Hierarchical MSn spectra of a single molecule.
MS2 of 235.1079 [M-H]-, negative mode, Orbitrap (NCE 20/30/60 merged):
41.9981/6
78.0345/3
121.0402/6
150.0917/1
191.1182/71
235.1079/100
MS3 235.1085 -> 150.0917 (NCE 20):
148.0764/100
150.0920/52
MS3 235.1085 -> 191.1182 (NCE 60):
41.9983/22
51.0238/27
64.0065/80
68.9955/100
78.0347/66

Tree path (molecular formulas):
C12H15N2O3- -(CO2)-> C11H15N2O-
- Which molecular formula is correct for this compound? C12H16N2O3
- SMILES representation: CC(C)C(C)(NC(=O)c1cccnc1)C(=O)O
